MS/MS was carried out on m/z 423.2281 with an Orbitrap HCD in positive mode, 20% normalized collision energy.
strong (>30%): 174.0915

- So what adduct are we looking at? [M+H]+
- Formula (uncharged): C25H30N2O4
- Note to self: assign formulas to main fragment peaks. 174.0915 C11H12NO+
- Functional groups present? carboxylic acid; methoxy; tertiary amine; benzene ring; indole; piperidine
- Proposed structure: c1(C2CC(OCC)CCN2Cc2c(OC)cc(C)c3[nH]ccc23)ccc(C(=O)O)cc1
- Proper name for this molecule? Iptacopan
